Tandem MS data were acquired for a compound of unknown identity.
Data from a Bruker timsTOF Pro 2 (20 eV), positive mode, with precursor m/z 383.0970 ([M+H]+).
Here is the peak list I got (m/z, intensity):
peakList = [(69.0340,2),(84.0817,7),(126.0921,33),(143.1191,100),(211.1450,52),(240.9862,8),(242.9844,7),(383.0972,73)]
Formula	C17H23BrN2O3
Smiles	CC(=O)N1CCC(NC(=O)CCCOc2ccc(Br)cc2)CC1
